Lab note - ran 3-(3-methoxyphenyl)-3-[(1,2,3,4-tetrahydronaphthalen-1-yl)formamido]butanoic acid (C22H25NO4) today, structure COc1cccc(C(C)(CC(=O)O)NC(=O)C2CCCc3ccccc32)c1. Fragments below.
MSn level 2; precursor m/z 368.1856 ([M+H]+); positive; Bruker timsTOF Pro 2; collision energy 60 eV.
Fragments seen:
91.0551,435[C7H7+]  115.0550,104[C9H7+]  116.0625,75[C9H8+]  117.0704,61[C9H9+]  129.0705,61[C10H9+]
130.0663,98[C9H8N+]  131.0862,1000[C10H11+]  147.0810,70[C10H11O+]
Collision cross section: 185.2
